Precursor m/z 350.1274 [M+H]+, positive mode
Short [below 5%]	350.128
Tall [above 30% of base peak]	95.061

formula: C17H20ClN3O3
groups: amide; methoxy; benzene ring; pyrazole; aryl chloride
smiles: COc1ccc(Cl)c2c1N(C(=O)COCc1ccnn1C)CCC2
instrument: Bruker timsTOF Pro 2
collision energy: 20 eV
ccs: 185.0
